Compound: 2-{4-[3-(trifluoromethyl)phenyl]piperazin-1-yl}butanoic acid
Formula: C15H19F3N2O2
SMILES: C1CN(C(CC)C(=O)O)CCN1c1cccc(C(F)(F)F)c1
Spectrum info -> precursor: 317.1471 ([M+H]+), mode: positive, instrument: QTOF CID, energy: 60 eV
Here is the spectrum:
Large (over 30%): m/z 188.069 [C9H9F3N+] 172.038 [C8H5F3N+] 145.027 [C7H4F3+]
Medium (5 to 30%): m/z 213.066 200.070 [C12H10NO2+] 186.053 [C9H7F3N+] 173.045 [C8H6F3N+] 166.046 [C9H6F2N+] 127.036 119.074 118.066 [C8H8N+]
Small (up to 5%): m/z 228.091 174.052 [C8H7F3N+] 173.032 168.063 159.044 141.051 98.097 [C6H12N+] 84.081 [C5H10N+]
Collision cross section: 176.1
